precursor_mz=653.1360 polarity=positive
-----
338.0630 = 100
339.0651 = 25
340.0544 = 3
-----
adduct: [2M+Na]+
neutral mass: 315.0729
formula: C17H14FNO2S
precursor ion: C34H28F2N2NaO4S2+
instrument: Bruker timsTOF Pro 2
collision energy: 20/40/60 eV combined
ccs: 250.9
